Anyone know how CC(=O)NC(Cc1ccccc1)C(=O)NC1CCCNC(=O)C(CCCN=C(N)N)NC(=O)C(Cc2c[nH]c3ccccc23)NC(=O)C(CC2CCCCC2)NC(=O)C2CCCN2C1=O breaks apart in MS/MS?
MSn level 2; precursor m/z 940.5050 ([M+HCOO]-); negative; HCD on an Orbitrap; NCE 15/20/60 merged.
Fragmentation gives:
mz | 113.072 | 152.082 | 266.187 | 894.497
rel. int. | 55 | 69 | 60 | 100
